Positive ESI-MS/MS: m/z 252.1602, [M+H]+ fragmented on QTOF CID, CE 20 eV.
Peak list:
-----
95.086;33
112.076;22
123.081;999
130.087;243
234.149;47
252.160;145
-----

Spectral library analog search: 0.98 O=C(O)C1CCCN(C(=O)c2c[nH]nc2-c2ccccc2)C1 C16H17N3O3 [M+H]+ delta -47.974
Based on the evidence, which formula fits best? C14H21NO3
In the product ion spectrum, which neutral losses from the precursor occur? H2O (water) to 234.149
Structure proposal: O=C(O)C1CCCN(C(=O)C=C2CCCCC2)C1
